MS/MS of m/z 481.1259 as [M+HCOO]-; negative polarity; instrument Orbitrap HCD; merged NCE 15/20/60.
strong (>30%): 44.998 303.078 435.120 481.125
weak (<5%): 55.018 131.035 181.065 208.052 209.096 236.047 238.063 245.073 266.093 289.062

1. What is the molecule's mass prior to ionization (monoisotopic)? 436.1289
2. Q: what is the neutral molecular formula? C22H25ClO7
3. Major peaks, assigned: 435.120 C22H24ClO7-; 303.078 C17H16ClO3-; 181.065 C13H9O-
4. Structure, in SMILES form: CCOc1ccc(Cc2cc(C34OCC(CO)(O3)C(O)C(O)C4O)ccc2Cl)cc1
5. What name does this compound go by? Ertugliflozin
